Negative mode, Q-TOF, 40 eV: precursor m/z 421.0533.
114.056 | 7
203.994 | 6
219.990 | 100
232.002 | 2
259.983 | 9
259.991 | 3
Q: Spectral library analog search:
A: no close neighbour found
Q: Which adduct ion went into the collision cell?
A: [M+HCOO]-
Q: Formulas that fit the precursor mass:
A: C17H16N2O4S2 (-0.1 ppm), C11H22Cl2N4O2S2 (-2.7 ppm), C21H8N6S (+5.3 ppm); 186 CHNOPSFCl formulas within 10 ppm
Q: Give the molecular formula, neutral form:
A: C17H16N2O4S2
Q: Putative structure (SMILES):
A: Cc1nc2c(cc(OCC(=O)OCC(=O)NC3CC3)c3ccsc32)s1
